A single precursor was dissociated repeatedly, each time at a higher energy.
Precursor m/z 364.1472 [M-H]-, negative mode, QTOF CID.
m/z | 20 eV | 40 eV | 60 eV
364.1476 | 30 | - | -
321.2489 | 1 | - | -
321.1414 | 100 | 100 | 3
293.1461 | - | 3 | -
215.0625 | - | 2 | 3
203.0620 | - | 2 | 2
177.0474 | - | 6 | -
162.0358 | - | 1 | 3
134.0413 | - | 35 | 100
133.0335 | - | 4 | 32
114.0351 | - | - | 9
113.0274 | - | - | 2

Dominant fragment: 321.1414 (C20H18FN2O-) at low energy, 134.0413 (C8H5FN-) at high energy.
{"fragments": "321.1414 C20H18FN2O-, 134.0413 C8H5FN-, 133.0335 C8H4FN-", "formula": "C21H20FN3O2", "name": "1-(5-fluoro-1H-indole-2-carbonyl)-4-phenylpiperidine-4-carboxamide", "smiles": "NC(=O)C1(c2ccccc2)CCN(C(=O)c2cc3cc(F)ccc3[nH]2)CC1"}
